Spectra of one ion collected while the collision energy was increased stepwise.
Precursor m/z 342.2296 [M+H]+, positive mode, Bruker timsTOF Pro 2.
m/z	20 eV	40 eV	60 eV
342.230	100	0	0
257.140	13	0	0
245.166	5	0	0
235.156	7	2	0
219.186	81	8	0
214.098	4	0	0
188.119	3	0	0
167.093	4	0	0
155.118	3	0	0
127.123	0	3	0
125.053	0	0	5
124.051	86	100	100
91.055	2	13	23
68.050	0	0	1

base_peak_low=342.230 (C19H28N5O+); base_peak_high=124.051 (C5H6N3O+)
- MS2 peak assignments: 257.140 C14H17N4O+; 219.186 C14H23N2+; 124.051 C5H6N3O+; 91.055 C7H7+
- Candidate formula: C19H27N5O
- Inferred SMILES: CCCC1CN(C(=O)c2cnn(C)c2N)CCN1Cc1ccccc1
- Chemical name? 4-(4-benzyl-3-propylpiperazine-1-carbonyl)-1-methyl-1H-pyrazol-5-amine
